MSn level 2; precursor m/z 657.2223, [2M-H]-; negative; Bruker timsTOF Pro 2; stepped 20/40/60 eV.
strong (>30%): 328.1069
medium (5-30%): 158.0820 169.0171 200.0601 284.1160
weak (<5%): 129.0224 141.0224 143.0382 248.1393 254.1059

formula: C14H20ClN3O4
groups: carboxylic acid; amide; pyrazole; aryl chloride
smiles: c1(C)c(Cl)c(C)nn1CC(=O)N(CC(=O)O)C1CCOCC1
